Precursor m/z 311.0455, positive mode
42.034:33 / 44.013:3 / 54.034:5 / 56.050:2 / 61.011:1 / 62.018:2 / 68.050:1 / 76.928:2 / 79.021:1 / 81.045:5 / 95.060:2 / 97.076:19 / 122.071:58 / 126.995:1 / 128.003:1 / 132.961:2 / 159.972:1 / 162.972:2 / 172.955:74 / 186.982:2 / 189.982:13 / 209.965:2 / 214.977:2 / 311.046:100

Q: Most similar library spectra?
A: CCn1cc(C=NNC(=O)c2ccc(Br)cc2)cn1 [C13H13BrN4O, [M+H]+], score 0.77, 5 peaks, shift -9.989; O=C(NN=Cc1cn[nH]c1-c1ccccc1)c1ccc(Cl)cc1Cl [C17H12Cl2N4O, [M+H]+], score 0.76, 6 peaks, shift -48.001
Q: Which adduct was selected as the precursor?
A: [M+H]+
Q: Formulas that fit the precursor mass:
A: C19H6N2O3 (+1.2 ppm), C9H17Cl2FO6 (-1.3 ppm), C13H12Cl2N4O (-1.9 ppm); 44 CHNOPSFCl formulas within 5 ppm
Q: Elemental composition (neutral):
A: C13H12Cl2N4O
Q: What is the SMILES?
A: Cc1nn(C)cc1C=NNC(=O)c1cc(Cl)ccc1Cl
Q: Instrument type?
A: Orbitrap ID-X
Q: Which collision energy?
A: stepped or merged NCE 20/30/60
